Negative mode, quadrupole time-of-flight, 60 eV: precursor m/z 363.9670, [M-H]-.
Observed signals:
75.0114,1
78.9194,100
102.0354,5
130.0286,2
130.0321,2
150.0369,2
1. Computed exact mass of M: 364.9733
2. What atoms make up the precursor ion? C12H12BrFNO4S-
3. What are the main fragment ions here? 78.9194 Br-
4. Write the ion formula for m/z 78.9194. Br-
5. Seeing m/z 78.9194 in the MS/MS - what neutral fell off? C12H12FNO4S
6. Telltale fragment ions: 78.9194 = bromide
7. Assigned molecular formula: C12H13BrFNO4S
8. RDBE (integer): 6
9. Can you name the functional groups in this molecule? amide, sulfone, benzene ring, aryl fluoride, aryl bromide
10. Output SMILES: CC(C(=O)N1CCOc2cc(F)c(Br)cc21)S(C)(=O)=O
